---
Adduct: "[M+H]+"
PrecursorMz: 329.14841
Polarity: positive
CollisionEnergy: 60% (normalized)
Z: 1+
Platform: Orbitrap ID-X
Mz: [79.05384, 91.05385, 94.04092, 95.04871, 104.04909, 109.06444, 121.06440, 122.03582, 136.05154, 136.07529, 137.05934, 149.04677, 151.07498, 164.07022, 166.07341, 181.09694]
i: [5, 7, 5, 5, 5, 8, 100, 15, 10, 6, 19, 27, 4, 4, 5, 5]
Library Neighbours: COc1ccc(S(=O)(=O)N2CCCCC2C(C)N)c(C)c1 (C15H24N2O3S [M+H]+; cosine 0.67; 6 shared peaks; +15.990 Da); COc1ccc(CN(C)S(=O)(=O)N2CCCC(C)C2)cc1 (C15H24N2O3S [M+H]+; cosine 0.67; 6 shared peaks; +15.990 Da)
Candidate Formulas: C13H20F4N2O3 (+0.4 ppm), C13H29ClN2OS2 (+0.5 ppm), C18H20N2O4 (-3.6 ppm); 23 CHNOPSFCl formulas within 5 ppm
Formula: C18H20N2O4
Diagnostic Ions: 121.06440 = methoxybenzyl, 91.05385 = benzyl/tropylium
Name: N'-(2,3-dimethoxybenzylidene)-2-(4-methoxyphenyl)acetohydrazide
Smiles: COc1ccc(CC(=O)NN=Cc2cccc(OC)c2OC)cc1
